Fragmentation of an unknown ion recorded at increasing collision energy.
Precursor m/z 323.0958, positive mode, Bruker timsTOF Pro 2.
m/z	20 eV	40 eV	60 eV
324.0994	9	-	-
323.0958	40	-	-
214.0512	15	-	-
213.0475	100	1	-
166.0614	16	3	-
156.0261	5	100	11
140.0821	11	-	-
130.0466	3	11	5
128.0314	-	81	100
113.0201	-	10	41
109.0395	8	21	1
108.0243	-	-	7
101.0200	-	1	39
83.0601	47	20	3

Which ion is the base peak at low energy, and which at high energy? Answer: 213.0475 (C9H7F2N2O2+) and 128.0314 (C6H4F2N+), respectively.
Q: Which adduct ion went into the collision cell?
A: [M+H]+
Q: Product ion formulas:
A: 213.0475 C9H7F2N2O2+; 166.0614 C7H8N3O2+; 156.0261 C7H4F2NO+; 140.0821 C6H10N3O+; 130.0466 C6H6F2N+; 128.0314 C6H4F2N+; 113.0201 C6H3F2+; 109.0395 C5H5N2O+
Q: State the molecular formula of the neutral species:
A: C14H12F2N4O3
Q: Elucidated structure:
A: O=C(NCc1nc(C2CC2)no1)C(=O)Nc1cc(F)cc(F)c1
